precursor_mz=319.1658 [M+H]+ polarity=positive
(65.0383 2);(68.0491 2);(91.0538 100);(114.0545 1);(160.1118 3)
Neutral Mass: 318.1580
Formula: C17H22N2O4
Diagnostic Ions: 91.0538 = benzyl/tropylium
Smiles: O=C(C1CCCN1C(=O)OCc1ccccc1)N1CCOCC1
Instrument: Orbitrap ID-X
Collision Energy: NCE 60%
